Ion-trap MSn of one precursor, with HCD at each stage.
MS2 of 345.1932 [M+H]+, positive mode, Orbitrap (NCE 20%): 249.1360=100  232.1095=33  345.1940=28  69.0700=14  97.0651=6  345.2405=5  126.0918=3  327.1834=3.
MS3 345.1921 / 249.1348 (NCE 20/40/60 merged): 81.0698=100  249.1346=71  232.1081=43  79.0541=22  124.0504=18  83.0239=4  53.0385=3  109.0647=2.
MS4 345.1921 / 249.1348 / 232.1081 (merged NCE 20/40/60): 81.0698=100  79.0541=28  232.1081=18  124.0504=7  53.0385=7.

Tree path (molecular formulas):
C18H25N4O3+, minus C6H8O gives C12H17N4O2+, minus H3N gives C12H14N3O2+
Give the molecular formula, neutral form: C18H24N4O3. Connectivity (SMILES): Cc1nc(-c2noc(C3CCC(NC(=O)C4CCCC4)CC3)n2)co1.
